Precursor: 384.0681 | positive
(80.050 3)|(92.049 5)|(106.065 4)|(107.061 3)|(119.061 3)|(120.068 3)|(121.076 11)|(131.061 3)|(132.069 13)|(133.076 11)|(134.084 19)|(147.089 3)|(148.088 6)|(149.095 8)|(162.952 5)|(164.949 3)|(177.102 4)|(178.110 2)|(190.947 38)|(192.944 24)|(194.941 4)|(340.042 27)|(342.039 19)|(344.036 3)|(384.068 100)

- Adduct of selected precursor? [M+H]+
- Which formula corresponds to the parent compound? C17H16Cl2FN3O2
- Peak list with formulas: 340.042 C15H13Cl2FN3O+, 190.947 C7H2Cl2FO+, 162.952 C6H2Cl2F+, 134.084 C8H10N2+, 133.076 C8H9N2+, 132.069 C8H8N2+, 121.076 C7H9N2+, 92.049 C6H6N+
- Can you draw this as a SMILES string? O=C(NCc1ccnc(N2CCOCC2)c1)c1cc(F)c(Cl)cc1Cl
- Instrument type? Bruker timsTOF Pro 2
- Energy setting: 20/40/60 eV combined
- Collision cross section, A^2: 190.6
